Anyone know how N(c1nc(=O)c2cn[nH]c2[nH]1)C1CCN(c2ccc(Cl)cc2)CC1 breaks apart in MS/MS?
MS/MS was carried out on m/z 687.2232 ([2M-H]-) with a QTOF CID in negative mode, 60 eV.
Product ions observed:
Product m/z   Abundance
-----------------------
    343.109        1.00
    150.042        0.27
    204.090        0.07
    234.080        0.06
    216.089        0.04
